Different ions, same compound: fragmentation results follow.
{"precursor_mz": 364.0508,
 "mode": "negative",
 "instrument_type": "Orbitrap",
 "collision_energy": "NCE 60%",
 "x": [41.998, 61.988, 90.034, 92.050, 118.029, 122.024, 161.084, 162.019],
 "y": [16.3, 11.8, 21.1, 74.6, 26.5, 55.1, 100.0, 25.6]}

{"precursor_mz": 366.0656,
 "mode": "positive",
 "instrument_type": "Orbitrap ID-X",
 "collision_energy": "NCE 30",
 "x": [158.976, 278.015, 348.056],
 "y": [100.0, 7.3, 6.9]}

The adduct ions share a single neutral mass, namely 365.0581 from 364.0508 as [M-H]-, 365.0583 from 366.0656 as [M+H]+.
FORMULA	C18H17Cl2NO3
FRAGMENTS	from the [M+H]+ precursor, 348.056 C18H16Cl2NO2+; 158.976 C7H5Cl2+
SMILES	CC(C)C(=O)Nc1cccc(C(=O)OCc2ccc(Cl)c(Cl)c2)c1
